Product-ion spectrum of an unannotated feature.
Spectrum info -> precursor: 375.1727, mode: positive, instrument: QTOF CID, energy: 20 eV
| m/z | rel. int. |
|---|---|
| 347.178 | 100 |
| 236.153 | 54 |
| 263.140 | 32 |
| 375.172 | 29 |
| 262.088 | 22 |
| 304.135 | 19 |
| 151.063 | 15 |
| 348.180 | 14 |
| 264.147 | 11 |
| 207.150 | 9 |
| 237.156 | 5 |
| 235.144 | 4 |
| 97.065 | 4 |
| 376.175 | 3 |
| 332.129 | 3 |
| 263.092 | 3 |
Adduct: [M+H]+
Formula: C20H23FN2O4
Rdbe: 10
Smiles: CCCC1(C)C(=O)NCCN1C(=O)c1ccc(COc2ccc(F)cc2)o1
